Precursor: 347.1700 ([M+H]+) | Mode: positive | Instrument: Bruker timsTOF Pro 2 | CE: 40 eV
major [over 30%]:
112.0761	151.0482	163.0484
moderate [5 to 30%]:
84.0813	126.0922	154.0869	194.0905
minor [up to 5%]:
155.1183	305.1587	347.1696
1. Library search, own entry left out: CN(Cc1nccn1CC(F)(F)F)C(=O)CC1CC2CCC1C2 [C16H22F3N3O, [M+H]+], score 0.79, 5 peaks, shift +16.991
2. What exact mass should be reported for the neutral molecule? 346.1617
3. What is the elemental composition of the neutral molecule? C15H21F3N4O2
4. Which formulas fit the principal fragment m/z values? 194.0905 C7H11F3N3+, 163.0484 C6H6F3N2+, 151.0482 C5H6F3N2+, 112.0761 C6H10NO+, 84.0813 C5H10N+
5. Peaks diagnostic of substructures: 84.0813 = tetrahydropyridinium (piperidine type)
6. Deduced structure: CC(=O)N1CCCC(C(=O)N(C)Cc2nccn2CC(F)(F)F)C1
